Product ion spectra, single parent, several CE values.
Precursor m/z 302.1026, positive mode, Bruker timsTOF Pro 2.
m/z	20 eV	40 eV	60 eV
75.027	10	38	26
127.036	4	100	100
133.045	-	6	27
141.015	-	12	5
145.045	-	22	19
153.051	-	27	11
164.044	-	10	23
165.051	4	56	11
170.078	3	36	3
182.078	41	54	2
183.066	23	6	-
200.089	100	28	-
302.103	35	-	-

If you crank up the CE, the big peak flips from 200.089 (C10H12F2NO+) to 127.036 (C7H5F2+).
adduct: [M+H]+
formula: C14H17F2NO2S
smiles: CSCCC(=O)NC1CCOC1c1ccc(F)c(F)c1
